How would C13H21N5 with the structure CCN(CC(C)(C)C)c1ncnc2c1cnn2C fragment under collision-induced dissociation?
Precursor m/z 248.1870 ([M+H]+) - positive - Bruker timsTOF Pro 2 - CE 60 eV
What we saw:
- 78.034 9
- 79.029 9
- 80.037 3
- 81.044 7
- 96.054 2
- 106.040 13
- 108.044 6
- 108.056 7
- 121.052 3
- 122.060 4
- 123.068 20
- 133.051 100
- 135.066 8
- 147.067 2
- 148.062 6
- 150.078 28
- 162.077 10
- 178.110 4
Collision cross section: 156.3
